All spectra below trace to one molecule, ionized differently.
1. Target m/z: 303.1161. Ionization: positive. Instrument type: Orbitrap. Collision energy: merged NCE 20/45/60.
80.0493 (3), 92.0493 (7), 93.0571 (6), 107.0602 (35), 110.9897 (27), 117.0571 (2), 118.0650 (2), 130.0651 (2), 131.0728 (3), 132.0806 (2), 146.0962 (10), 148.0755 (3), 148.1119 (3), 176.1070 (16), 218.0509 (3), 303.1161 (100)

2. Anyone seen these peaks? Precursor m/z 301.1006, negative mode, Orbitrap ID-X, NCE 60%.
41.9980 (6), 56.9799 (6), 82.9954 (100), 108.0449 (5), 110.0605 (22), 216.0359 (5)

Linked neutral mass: 302.1088 from 303.1161 as [M+H]+, 302.1079 from 301.1006 as [M-H]-
1. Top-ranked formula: C16H18N2O2S
2. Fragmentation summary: from the [M-H]- precursor, 216.0359 C11H8N2OS-; 110.0605 C6H8NO-; 82.9954 C4H3S-; 41.9980 CNO-
3. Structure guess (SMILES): O=C(NC(c1cccnc1)C1CCOCC1)c1ccsc1
